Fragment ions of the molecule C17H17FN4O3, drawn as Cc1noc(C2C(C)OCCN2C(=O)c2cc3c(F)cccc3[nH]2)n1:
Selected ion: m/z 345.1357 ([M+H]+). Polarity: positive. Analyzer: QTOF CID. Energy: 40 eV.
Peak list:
strong (>30%): 162.036 [C9H5FNO+]
medium (5-30%): 107.029 134.040 [C8H5FN+]
weak (<5%): 100.076 [C5H10NO+]
